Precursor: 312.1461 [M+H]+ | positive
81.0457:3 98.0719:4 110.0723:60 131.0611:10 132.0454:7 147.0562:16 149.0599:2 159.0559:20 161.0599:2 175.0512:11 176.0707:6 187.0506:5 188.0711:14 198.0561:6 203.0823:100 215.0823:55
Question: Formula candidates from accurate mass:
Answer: C16H17N5O2 (+1.9 ppm), C10H22ClN5O4 (+9.0 ppm), C14H16F3N5 (+9.8 ppm); 29 CHNOPSFCl formulas within 10 ppm
Question: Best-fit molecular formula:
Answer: C16H17N5O2
Question: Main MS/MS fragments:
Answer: 215.0823 C12H11N2O2+, 203.0823 C11H11N2O2+, 159.0559 C9H7N2O+, 147.0562 C8H7N2O+, 110.0723 C5H8N3+
Question: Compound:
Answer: N-{[3-(2,3-dihydro-1,4-benzodioxin-6-yl)-1H-pyrazol-4-yl]methyl}-1-methyl-1H-pyrazol-3-amine
Question: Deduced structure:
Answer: Cn1ccc(NCc2c[nH]nc2-c2ccc3c(c2)OCCO3)n1
Question: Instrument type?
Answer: Bruker timsTOF Pro 2
Question: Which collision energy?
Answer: 40 eV
Question: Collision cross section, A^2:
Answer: 167.8
